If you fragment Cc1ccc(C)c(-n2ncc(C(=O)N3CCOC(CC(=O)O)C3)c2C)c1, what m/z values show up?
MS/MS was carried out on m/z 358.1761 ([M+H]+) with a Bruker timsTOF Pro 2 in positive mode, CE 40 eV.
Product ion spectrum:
(213.1029, 1.00) = C13H13N2O+;(146.0974, 0.17);(88.0396, 0.08) = C3H6NO2+;(358.1766, 0.05) = C19H24N3O4+;
(105.0707, 0.04) = C8H9+;(130.0506, 0.04) = C5H8NO3+;(85.0289, 0.03) = C4H5O2+;(198.0794, 0.03) = C12H10N2O+;
(187.1236, 0.03) = C12H15N2+;(172.0765, 0.02);(86.0603, 0.02) = C4H8NO+;(185.1078, 0.02) = C12H13N2+
CCS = 187.8
